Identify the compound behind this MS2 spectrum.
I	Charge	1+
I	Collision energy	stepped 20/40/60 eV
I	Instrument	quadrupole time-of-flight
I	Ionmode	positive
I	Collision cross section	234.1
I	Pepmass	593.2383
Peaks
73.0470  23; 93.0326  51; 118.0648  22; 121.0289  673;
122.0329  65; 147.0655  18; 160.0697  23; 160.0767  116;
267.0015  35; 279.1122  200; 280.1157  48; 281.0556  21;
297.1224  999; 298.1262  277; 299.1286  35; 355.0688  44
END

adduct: [2M+H]+
neutral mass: 296.1161
precursor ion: C34H33N4O6+
fragments: 297.1224 C17H17N2O3+, 279.1122 C17H15N2O2+, 121.0289 C7H5O2+
formula: C17H16N2O3
rdbe: 11
groups: amide, lactam, phenol, benzene ring
smiles: C(NC(=O)c1cccc(O)c1)C1CC(=O)Nc2ccccc21
